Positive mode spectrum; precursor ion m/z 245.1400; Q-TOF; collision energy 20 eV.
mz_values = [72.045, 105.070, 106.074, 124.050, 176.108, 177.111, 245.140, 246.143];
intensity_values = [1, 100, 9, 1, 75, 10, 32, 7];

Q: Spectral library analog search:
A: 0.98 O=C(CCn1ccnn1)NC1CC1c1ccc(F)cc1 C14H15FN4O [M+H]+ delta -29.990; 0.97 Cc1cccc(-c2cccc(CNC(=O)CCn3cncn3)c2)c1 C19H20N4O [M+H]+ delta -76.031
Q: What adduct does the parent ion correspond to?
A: [M+H]+
Q: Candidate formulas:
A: C5H18ClFN8 (+0.1 ppm), C13H16N4O (+1.3 ppm), C11H21N2O2P (-5.5 ppm); 9 CHNOPSFCl formulas within 10 ppm
Q: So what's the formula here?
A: C13H16N4O
Q: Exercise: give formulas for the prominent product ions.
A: 176.108 C11H14NO+; 105.070 C8H9+
Q: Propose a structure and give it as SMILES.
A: Cc1ccc(CNC(=O)CCn2cncn2)cc1
Q: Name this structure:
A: N-[(4-methylphenyl)methyl]-3-(1H-1,2,4-triazol-1-yl)propanamide
